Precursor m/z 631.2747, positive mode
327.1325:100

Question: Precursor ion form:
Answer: [2M+Na]+
Question: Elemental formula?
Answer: C16H20N2O4
Question: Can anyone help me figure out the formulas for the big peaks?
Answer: 327.1325 C16H20N2NaO4+
Question: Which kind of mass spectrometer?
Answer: Bruker timsTOF Pro 2
Question: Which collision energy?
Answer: 40 eV
Question: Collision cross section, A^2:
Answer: 232.5
